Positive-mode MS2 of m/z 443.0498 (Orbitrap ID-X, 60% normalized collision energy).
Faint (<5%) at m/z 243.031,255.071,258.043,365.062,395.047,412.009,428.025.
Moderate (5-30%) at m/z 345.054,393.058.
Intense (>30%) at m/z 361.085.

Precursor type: [M+H]+
What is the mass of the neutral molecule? 442.0422
Formula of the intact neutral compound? C21H16Cl2N4OS
Note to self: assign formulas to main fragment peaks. 395.047 C20H13Cl2N4O+; 393.058 C20H14ClN4OS+; 361.085 C20H14ClN4O+; 345.054 C19H10ClN4O+
Which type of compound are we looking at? Pyridines and derivatives / Phenylpyridines
List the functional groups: aniline nitrogen; thioether; benzene ring; pyridine; pyrimidine; aryl chloride
Structure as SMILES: CSc1cccc(Nc2ncc3cc(-c4c(Cl)cccc4Cl)c(=O)n(C)c3n2)c1
